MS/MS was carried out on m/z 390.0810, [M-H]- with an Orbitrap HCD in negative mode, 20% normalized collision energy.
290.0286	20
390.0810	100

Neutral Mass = 391.0895
Formula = C18H22BrN3O2
Neutral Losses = C5H8O2 (a Boc group, as isobutene + CO2) to 290.0286
Smiles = CC(C)(C)OC(=O)N1C2CCC(C2)C1c1nc2ccc(Br)cc2[nH]1
